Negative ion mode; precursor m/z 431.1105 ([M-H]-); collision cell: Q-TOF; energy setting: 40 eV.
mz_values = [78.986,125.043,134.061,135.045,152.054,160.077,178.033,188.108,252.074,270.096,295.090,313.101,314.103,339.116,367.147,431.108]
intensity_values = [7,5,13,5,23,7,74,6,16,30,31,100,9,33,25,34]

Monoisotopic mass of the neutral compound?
432.1177
Provide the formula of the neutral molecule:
C21H24N2O4S2
Q: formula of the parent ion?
C21H23N2O4S2-
Key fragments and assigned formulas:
339.116 C19H19N2O2S-; 313.101 C17H17N2O2S-; 178.033 C9H8NOS-
Structure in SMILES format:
Cc1ccc(C(=O)Nc2sc3c(c2C(=O)NC2CCS(=O)(=O)C2)CCCC3)cc1
Chemical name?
N-(1,1-dioxo-1lambda6-thiolan-3-yl)-2-(4-methylbenzamido)-4,5,6,7-tetrahydro-1-benzothiophene-3-carboxamide
